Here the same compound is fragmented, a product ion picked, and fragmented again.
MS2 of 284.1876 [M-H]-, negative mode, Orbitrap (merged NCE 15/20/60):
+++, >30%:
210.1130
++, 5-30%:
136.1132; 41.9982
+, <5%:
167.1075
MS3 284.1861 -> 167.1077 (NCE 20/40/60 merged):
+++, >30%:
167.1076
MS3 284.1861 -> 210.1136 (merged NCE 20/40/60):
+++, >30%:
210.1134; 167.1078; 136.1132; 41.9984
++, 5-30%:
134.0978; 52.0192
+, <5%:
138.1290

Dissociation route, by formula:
C15H26NO4- -(C5H11NO2)-> C10H15O2-
C15H26NO4- -(C4H10O)-> C11H16NO3-
{"formula": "C15H27NO4", "name": "N-Boc-(R)-2-amino-4-cyclohexylbutanoic acid", "smiles": "C1CCCC(CCC(NC(=O)OC(C)(C)C)C(=O)O)C1"}
